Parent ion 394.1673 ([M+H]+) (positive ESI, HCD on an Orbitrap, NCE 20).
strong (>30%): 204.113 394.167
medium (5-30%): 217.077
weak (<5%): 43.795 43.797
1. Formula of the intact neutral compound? C21H20FN5O2
2. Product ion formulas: 217.077 C12H10FN2O+; 204.113 C11H14N3O+
3. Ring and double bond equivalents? 14
4. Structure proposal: Cc1cc(C(=O)NCCn2nc(-c3ccc(F)cc3)ccc2=O)nc(C2CC2)n1
